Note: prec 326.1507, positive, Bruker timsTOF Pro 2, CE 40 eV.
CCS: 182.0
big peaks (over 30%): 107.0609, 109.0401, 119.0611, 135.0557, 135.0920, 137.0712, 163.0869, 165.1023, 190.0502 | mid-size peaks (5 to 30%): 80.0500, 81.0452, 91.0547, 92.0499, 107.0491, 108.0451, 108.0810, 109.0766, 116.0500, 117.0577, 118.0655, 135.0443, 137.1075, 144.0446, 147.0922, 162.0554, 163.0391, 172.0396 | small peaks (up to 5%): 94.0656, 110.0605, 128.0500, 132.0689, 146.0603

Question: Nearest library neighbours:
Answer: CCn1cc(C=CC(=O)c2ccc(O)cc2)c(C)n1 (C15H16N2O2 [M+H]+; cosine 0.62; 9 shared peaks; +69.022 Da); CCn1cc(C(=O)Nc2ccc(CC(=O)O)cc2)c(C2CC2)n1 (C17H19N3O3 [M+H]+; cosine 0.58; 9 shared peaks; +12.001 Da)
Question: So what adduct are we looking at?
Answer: [M+H]+
Question: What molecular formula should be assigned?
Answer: C18H19N3O3
Question: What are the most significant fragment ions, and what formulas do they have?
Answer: 190.0502 C10H8NO3+; 165.1023 C9H13N2O+; 137.0712 C7H9N2O+
Question: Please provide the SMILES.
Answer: CCn1cc(C(=O)N2Cc3ccc(C(=O)O)cc3C2)c(C2CC2)n1
